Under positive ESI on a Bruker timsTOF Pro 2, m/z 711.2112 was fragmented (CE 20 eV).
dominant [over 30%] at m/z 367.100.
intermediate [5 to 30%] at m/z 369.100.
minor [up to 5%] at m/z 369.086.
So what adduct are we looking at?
[2M+Na]+
Neutral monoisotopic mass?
344.1107
What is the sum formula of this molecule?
C17H17FN4OS
Annotate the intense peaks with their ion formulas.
367.100 C17H17FN4NaOS+
